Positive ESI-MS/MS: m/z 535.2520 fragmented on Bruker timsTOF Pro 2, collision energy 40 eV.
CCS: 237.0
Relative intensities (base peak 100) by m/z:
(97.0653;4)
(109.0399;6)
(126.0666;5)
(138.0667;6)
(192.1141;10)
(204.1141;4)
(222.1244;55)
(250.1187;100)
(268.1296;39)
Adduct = [2M+H]+
Formula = C12H17N3O4
Precursor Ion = C24H35N6O8+
Smiles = C1(CNC(=O)c2cc(C)[nH]n2)(C(=O)O)CCOCC1
